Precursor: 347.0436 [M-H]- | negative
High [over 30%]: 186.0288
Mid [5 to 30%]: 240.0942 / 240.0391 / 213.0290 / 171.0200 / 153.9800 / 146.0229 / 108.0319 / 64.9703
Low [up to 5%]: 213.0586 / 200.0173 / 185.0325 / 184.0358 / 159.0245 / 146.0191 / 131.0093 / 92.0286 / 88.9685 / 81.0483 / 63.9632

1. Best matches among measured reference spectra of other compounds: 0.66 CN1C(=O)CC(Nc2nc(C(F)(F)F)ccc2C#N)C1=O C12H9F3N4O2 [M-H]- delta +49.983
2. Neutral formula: C12H11F3N4O3S
3. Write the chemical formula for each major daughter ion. 240.0391 C10H5F3N3O-; 186.0288 C7H3F3N3-; 64.9703 HO2S-
4. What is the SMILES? O=S1(=O)C(c2nc(-c3ccnc(C(F)(F)F)c3)no2)CCN1C
5. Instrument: Bruker timsTOF Pro 2
6. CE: 60 eV
7. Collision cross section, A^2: 174.2
